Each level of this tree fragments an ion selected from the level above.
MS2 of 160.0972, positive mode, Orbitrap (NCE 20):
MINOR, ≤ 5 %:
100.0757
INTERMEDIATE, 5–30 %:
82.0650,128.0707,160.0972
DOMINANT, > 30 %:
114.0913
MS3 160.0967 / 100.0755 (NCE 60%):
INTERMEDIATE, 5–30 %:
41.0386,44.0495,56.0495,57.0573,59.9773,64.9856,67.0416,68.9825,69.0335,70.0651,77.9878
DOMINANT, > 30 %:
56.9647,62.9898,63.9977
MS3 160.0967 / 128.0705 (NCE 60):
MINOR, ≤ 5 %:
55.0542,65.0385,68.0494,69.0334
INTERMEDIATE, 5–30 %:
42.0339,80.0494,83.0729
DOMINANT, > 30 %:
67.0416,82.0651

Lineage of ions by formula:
C7H14NO3+, minus C2H4O2 gives C5H10NO+
C7H14NO3+, minus CH4O gives C6H10NO2+
In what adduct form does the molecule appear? [M+H]+. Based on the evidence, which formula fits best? C7H13NO3. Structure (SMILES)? COC1CC(C(=O)O)N(C)C1. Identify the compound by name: (2S,4S)-4-Methoxy-1-methylpyrrolidine-2-carboxylic acid. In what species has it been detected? Petiveria alliacea.
